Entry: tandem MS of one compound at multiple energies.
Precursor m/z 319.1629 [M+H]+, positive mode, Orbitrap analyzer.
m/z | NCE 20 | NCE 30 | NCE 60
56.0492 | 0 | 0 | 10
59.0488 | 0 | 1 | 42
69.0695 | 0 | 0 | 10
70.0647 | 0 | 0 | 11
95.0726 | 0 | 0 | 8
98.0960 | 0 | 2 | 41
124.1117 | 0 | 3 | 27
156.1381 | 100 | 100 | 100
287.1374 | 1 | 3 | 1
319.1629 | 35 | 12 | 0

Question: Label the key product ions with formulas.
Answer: 156.1381 C9H18NO+, 124.1117 C8H14N+, 98.0960 C6H12N+, 70.0647 C4H8N+, 59.0488 C3H7O+
Question: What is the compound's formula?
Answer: C15H21F3N2O2
Question: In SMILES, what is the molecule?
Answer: COCCN1CCC(COc2cccc(C(F)(F)F)n2)CC1
